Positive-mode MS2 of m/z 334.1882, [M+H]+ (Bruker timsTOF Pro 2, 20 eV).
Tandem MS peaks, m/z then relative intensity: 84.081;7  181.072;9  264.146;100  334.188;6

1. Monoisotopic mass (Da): 333.1801
2. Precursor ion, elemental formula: C16H24N5O3+
3. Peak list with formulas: 264.146 C12H18N5O2+, 181.072 C7H9N4O2+, 84.081 C5H10N+
4. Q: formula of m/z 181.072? C7H9N4O2+
5. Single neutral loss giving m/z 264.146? C4H6O
6. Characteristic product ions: 84.081 = tetrahydropyridinium (piperidine type)
7. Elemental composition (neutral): C16H23N5O3
8. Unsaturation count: 8
9. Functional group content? amide; nitrile; piperidine; pyrimidine
10. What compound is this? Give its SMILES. CC(C)C(=O)N1CCC(Nc2c(C#N)c(=O)n(C)c(=O)n2C)CC1
